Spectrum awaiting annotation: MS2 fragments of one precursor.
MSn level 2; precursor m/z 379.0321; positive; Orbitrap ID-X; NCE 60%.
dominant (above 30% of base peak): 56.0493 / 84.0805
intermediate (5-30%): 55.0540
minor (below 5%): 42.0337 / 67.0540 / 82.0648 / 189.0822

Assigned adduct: [M+H]+. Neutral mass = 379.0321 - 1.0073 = 378.0248 Da.
The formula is C13H19BrN2O4S (-0.2 ppm, RDBE 5).
Fragment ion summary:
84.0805 C5H10N+, loss of C8H10BrNO4S; tetrahydropyridinium (piperidine type)
56.0493 C3H6N+, loss of C10H14BrNO4S
55.0540 C4H7+, loss of C9H13BrN2O4S
The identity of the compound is COc1cc(S(=O)(=O)NC2CCCNC2)c(OC)cc1Br, formula C13H19BrN2O4S.
